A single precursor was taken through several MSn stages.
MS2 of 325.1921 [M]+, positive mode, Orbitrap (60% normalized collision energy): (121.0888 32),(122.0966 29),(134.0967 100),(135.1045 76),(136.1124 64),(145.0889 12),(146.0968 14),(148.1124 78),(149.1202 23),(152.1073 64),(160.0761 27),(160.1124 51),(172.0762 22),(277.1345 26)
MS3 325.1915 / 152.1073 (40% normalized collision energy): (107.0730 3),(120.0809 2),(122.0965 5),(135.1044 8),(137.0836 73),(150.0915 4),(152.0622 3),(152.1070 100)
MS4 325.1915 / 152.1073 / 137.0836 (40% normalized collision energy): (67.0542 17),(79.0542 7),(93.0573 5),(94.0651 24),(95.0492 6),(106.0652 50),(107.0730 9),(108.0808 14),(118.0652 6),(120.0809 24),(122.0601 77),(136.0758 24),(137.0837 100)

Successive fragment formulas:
C20H25N2O2+, minus C11H11NO gives C9H14NO+, minus CH3 gives C8H11NO+
Write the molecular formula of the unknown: C20H25N2O2+. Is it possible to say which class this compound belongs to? Alkaloids and derivatives > Macroline alkaloids. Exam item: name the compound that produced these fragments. Spegatrine. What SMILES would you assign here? c12c([nH]c3ccc(O)cc13)C1CC3C(=CC)C[N+]1(C)C(C2)C3CO. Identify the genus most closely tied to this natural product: Rauvolfia.
